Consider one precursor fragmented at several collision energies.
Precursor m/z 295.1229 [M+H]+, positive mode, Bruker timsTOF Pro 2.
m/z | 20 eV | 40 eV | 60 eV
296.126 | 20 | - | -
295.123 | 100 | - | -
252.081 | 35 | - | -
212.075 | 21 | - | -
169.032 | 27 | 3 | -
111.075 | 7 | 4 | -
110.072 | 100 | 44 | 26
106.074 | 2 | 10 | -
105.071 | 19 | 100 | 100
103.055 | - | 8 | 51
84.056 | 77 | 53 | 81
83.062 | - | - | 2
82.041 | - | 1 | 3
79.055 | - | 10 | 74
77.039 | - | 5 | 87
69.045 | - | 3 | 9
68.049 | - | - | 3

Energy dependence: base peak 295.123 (C13H19N4O2S+) at low CE -> 105.071 (C8H9+) at high CE.
Q: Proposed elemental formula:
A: C13H18N4O2S
Q: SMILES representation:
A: Cc1ccc(C)c(S(=O)(=O)NC(C)c2nncn2C)c1
Q: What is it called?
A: 2,5-dimethyl-N-[1-(4-methyl-4H-1,2,4-triazol-3-yl)ethyl]benzene-1-sulfonamide
